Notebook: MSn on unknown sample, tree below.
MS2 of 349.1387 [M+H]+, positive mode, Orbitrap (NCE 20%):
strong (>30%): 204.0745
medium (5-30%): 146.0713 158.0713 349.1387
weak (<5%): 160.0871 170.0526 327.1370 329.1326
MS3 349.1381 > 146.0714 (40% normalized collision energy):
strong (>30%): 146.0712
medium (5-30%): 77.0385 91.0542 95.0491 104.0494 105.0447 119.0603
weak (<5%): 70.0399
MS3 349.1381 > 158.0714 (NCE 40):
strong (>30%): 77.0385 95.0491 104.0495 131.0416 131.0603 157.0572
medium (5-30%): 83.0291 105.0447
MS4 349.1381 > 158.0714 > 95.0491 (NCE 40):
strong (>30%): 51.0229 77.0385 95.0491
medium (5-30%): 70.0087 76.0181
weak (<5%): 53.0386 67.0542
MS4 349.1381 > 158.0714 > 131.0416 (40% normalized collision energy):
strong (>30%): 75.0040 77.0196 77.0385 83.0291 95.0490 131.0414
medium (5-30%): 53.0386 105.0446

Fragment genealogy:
C16H16F3N6+ -(C8H8F3N3)-> C8H8N3+
C16H16F3N6+ -(C7H8F3N3)-> C9H8N3+
Which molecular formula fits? C16H15F3N6. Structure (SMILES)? FC(F)(F)c1cc2n(n1)CCN(Cc1nncn1-c1ccccc1)C2.
